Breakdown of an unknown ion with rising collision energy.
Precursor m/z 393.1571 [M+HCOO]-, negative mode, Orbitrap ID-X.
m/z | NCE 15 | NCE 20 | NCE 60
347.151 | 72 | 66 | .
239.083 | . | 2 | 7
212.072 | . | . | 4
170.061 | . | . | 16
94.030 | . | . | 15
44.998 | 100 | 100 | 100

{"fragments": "347.151 C20H19N4O2-, 170.061 C11H8NO-, 94.030 C5H4NO-", "formula": "C20H20N4O2", "smiles": "O=C(NC1CC(Cn2cccn2)C1)c1ccc(Oc2cccnc2)cc1"}
